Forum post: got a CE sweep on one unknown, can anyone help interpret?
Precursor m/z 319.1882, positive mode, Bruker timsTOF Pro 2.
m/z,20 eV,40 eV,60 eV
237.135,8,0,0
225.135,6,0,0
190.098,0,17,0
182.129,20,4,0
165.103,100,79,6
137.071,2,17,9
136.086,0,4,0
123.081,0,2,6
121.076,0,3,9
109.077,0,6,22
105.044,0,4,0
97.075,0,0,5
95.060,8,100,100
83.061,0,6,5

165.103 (C9H13N2O+) dominates at low energy and 95.060 (C5H7N2+) at high energy.
{"adduct": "[M+H]+", "fragments": "190.098 C10H12N3O+, 182.129 C9H16N3O+, 165.103 C9H13N2O+, 137.071 C7H9N2O+, 109.077 C6H9N2+, 95.060 C5H7N2+", "formula": "C15H22N6O2", "smiles": "Cc1n[nH]cc1CNC(=O)NC1CCCOC1c1cnn(C)c1", "name": "3-[(3-methyl-1H-pyrazol-4-yl)methyl]-1-[(2R,3S)-2-(1-methyl-1H-pyrazol-4-yl)oxan-3-yl]urea"}
